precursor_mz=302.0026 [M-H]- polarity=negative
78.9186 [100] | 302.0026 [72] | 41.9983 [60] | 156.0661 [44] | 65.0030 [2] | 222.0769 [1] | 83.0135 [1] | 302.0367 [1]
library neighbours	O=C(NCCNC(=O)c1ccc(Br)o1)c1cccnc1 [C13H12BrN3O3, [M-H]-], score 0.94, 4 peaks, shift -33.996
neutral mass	303.0106
formula	C11H14BrNO4
fragments	156.0661 C7H10NO3-; 78.9186 Br-; 41.9983 CNO-
diagnostic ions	78.9186 = bromide, 41.9983 = cyanate
smiles	O=C(NCC1(O)CCOCC1)c1ccc(Br)o1
instrument	Orbitrap ID-X, MSn scans merged into one pseudo-MS2
collision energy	merged NCE 20/30/40/60
